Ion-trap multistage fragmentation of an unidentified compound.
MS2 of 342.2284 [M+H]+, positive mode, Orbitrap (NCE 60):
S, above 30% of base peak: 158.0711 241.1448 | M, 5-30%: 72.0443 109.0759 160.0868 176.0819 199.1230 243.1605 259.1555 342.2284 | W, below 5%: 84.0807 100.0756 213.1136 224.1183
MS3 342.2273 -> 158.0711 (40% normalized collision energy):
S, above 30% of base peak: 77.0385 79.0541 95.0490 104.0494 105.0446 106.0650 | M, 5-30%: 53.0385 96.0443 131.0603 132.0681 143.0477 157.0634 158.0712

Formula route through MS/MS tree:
C19H28N5O+ -(C10H20N2O)-> C9H8N3+
Q: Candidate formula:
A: C19H27N5O
Q: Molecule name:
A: N,N-DIETHYL-5,7-DIMETHYL-4-(PIPERIDIN-1-YL)PYRIDO[2,3-D]PYRIMIDINE-2-CARBOXAMIDE
Q: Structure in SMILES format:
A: CCN(CC)C(=O)c1nc(N2CCCCC2)c2c(C)cc(C)nc2n1
